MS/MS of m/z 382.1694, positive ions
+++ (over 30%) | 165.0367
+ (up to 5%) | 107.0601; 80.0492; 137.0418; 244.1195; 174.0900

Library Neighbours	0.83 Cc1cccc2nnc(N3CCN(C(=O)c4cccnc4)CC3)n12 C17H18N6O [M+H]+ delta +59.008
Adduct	[M+H]+
Neutral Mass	381.1623
Formula	C20H23N5OS
Precursor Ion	C20H24N5OS+
Name	1-{5-METHYL-[1,2,4]TRIAZOLO[4,3-A]PYRIDIN-3-YL}-4-(4,5,6,7-TETRAHYDRO-1-BENZOTHIOPHENE-2-CARBONYL)PIPERAZINE
Smiles	Cc1cccc2nnc(N3CCN(C(=O)c4cc5c(s4)CCCC5)CC3)n12
Instrument	Orbitrap ID-X
Collision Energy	NCE 60%
